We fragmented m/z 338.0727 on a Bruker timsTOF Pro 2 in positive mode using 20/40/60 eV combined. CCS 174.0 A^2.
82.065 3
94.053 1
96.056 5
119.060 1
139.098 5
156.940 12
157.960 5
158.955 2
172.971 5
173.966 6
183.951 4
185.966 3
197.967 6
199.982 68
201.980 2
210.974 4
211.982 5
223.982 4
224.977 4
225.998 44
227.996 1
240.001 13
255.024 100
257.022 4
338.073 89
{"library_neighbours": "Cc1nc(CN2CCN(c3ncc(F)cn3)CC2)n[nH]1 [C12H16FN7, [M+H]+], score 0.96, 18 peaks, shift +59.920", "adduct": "[M+H]+", "formula": "C12H16BrN7", "smiles": "Cc1nc(CN2CCN(c3ncc(Br)cn3)CC2)n[nH]1"}
